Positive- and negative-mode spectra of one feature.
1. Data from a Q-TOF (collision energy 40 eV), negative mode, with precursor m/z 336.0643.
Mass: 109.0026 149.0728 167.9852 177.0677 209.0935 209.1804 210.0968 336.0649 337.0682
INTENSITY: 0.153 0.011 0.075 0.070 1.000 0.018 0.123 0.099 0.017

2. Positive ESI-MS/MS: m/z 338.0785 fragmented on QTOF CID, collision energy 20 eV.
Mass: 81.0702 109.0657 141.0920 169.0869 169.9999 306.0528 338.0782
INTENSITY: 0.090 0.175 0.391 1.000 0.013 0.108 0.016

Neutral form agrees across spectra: 337.0716 from 336.0643 as [M-H]-, 337.0712 from 338.0785 as [M+H]+.
What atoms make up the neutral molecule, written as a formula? C12H14F3N3O3S. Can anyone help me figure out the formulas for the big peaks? from the [M-H]- precursor, 167.9852 C3HF3N3S-. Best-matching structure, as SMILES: COC(=O)C1CCCC(C(=O)Nc2nnc(C(F)(F)F)s2)C1.
